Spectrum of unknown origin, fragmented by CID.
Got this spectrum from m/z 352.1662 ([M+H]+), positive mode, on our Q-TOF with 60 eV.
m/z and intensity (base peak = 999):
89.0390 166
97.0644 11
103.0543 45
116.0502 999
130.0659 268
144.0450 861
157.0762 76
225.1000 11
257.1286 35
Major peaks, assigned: 257.1286 C15H17N2O2+; 157.0762 C10H9N2+; 144.0450 C9H6NO+; 130.0659 C9H8N+; 116.0502 C8H6N+; 103.0543 C8H7+; 89.0390 C7H5+. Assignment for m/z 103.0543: C8H7+. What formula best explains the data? C20H21N3O3. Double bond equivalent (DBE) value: 12. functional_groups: amide, methoxy, nitrile, benzene ring, pyridine, pyrrolidine. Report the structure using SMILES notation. COC1CC(COc2cccnc2)N(C(=O)c2cccc(CC#N)c2)C1.
